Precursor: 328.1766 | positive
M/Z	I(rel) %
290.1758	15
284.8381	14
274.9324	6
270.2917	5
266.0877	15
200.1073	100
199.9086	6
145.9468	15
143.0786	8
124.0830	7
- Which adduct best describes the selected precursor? [M+H]+
- Which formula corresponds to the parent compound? C17H21N5O2
- Determine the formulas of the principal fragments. 200.1073 C13H14NO+
- Equivalents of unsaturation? 10
- Can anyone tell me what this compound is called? N-[3-(methoxymethyl)-1H-1,2,4-triazol-5-yl]-1-(2-methylpropyl)-1H-indole-3-carboxamide
- Please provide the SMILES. C(C)(C)Cn1cc(C(=O)Nc2nc(COC)n[nH]2)c2ccccc21
- Which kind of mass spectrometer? Bruker timsTOF Pro 2
- Which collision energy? 20 eV
- CCS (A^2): 276.6
